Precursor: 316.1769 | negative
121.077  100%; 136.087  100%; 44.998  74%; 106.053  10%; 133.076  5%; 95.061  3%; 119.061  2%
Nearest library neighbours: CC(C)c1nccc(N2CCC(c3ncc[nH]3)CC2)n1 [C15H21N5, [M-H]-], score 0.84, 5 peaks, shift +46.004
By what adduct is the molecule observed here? [M+HCOO]-
Formula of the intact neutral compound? C15H21N5
Which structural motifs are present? piperidine; imidazole; pyrimidine
Which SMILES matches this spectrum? C1CN(c2cc(CC)nc(C)n2)CCC1c1ncc[nH]1
Instrument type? Orbitrap ID-X
Which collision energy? NCE 60%
